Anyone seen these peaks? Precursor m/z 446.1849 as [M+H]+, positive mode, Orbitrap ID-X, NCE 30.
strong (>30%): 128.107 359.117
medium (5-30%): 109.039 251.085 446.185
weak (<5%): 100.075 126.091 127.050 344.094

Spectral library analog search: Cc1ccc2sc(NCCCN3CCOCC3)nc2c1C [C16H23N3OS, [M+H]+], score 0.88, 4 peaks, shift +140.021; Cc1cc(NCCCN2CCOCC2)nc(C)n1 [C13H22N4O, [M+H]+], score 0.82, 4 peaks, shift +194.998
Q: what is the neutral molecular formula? C21H27N5O4S
Formula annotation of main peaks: 359.117 C17H19N4O3S+, 251.085 C12H15N2O2S+, 128.107 C7H14NO+, 126.091 C7H12NO+, 109.039 C5H5N2O+
Notes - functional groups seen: amide, methoxy, tertiary amine, benzene ring, morpholine, pyrazole, thiazole
Write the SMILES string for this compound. C(=O)(c1ccn(C)n1)N(CCCN1CCOCC1)c1nc2c(OC)ccc(OC)c2s1
